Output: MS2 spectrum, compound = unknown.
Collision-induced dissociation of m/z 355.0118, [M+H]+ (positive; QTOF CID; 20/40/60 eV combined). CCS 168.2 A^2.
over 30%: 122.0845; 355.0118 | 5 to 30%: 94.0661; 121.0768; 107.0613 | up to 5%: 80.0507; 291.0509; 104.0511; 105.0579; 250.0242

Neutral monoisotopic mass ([M+H]+): 355.0118 - 1.0073 = 354.0045 Da
Elemental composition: C14H15BrN2O2S, +2.2 ppm, RDBE 8.
Product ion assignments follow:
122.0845 C7H10N2+, loss of C7H6BrO2S
121.0768 C7H9N2+, loss of C7H7BrO2S
107.0613 C6H7N2+, loss of C8H9BrO2S
94.0661 C6H8N+, loss of C8H8BrNO2S
Candidate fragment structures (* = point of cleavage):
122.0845 *Nc1c(C)ccnc1C
121.0768 *Nc1c(C)ccnc1C
Spectrum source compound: Cc1ccc(S(=O)(=O)Nc2c(C)ccnc2C)c(Br)c1, C14H15BrN2O2S.
Some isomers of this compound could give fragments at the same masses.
